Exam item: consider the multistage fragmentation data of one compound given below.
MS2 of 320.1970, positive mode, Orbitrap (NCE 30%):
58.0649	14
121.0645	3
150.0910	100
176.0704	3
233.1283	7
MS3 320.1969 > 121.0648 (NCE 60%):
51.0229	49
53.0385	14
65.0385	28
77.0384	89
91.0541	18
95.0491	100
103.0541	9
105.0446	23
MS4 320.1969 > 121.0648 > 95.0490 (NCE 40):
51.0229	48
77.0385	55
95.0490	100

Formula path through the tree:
C17H26N3O3+ -(C9H17N3O2)-> C8H9O+ -(C2H2)-> C6H7O+
{"adduct": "[M+H]+", "formula": "C17H25N3O3", "smiles": "COc1ccccc1C(CNC(=O)NC1CC1)N1CCOCC1"}
